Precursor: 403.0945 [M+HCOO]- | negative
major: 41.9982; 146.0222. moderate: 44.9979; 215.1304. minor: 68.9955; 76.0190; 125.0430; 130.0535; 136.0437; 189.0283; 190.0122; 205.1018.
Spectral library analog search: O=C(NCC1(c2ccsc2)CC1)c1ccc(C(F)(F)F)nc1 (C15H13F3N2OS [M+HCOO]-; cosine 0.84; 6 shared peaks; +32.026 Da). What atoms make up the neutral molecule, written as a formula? C16H17F3N2O2S. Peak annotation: 146.0222 C6H3F3N-; 68.9955 CF3-; 41.9982 CNO-. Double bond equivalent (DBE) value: 8. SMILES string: O=C(NCCC(CCO)c1cccs1)c1ccc(C(F)(F)F)nc1. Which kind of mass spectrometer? Orbitrap ID-X. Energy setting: 60% (normalized).
